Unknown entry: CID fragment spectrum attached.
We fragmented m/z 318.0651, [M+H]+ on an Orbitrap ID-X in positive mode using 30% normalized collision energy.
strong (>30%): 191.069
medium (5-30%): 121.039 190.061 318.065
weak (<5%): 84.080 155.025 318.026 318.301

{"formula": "C15H12ClN3O3", "smiles": "c1ccc(Cl)cc1OC(C)c1nc(-c2ccc(=O)[nH]c2)no1"}
